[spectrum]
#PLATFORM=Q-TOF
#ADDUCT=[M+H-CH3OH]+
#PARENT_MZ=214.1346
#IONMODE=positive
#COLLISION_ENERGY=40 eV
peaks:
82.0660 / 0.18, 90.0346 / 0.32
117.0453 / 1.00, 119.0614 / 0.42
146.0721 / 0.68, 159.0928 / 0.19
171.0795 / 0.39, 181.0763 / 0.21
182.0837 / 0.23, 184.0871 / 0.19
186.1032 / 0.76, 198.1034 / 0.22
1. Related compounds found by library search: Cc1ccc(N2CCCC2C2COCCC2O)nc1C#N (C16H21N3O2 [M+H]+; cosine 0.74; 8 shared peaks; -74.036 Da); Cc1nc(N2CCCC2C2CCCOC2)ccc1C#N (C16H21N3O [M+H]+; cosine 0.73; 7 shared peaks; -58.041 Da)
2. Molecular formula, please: C14H19N3O
3. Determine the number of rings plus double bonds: 7
4. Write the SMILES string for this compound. COC1(C)CCCN(c2nc(C)ccc2C#N)C1
